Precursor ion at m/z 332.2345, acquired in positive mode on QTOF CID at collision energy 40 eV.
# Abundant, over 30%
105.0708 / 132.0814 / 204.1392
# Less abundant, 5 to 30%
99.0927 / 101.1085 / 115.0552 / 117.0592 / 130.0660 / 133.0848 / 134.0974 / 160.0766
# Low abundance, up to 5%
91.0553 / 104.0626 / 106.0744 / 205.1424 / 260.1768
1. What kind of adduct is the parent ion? [M+H]+
2. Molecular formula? C19H29N3O2
3. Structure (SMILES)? CN1CCN(C(=O)CN2CC(c3ccccc3)OCC2(C)C)CC1
